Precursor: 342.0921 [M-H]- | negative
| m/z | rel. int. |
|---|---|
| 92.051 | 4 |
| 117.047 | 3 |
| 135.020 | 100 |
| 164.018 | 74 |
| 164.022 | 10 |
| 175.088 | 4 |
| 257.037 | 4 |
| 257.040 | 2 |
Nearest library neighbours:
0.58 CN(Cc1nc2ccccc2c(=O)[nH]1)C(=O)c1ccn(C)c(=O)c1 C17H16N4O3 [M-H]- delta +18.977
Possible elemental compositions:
C17H17N3O3S (+0.9 ppm), C9H15F6N3O4 (+7.9 ppm), C14H21N3O3S2 (-8.9 ppm); 77 CHNOPSFCl formulas within 10 ppm
Anyone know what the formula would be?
C17H17N3O3S
Annotated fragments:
164.018 C8H6NOS-, 135.020 C6H3N2O2-, 117.047 C7H5N2-, 92.051 C6H6N-
What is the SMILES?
CCCn1cc(NC(=O)c2csc(-c3ccc(C)o3)n2)ccc1=O
Which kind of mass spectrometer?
Bruker timsTOF Pro 2
Which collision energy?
40 eV
Collision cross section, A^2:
194.7
